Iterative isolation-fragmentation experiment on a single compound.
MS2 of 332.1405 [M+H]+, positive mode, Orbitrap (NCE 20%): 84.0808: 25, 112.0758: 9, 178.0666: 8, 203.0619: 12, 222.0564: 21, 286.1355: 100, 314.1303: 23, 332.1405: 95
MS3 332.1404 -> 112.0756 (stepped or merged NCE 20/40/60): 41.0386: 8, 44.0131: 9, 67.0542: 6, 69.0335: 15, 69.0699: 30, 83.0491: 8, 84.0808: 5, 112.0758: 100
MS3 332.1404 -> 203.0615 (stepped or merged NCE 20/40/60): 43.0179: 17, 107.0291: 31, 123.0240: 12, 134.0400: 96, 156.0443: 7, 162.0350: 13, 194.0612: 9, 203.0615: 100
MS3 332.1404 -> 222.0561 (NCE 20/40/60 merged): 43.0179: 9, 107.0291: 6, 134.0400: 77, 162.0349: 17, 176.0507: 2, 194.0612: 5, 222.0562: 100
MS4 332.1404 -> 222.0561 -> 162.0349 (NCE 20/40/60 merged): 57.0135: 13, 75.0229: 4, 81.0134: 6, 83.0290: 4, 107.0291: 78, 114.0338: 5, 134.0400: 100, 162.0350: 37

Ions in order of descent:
C17H19FN3O3+ -(C11H9FN2O2)-> C6H10NO+
C17H19FN3O3+ -(C6H11NO2)-> C11H8FN2O+
Give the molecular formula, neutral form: C17H18FN3O3. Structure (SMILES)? c1ccc(F)c(-c2nc(C(=O)NC3C(=O)NCCC3C)c(C)o2)c1.
